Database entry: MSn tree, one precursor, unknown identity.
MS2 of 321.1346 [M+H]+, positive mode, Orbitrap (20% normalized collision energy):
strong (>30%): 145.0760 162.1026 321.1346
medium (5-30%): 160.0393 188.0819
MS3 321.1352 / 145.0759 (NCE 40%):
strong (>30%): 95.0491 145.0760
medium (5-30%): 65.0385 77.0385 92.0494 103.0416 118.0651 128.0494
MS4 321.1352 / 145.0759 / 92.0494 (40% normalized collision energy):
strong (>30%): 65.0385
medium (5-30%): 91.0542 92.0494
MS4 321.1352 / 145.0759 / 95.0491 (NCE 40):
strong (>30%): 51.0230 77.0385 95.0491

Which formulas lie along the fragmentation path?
C18H17N4O2+, minus C9H8N2O2 gives C9H9N2+, minus C3H3N gives C6H6N+
- What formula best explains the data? C18H16N4O2
- Connectivity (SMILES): Cn1c(CNC(=O)Cc2noc3ccccc23)nc2ccccc21
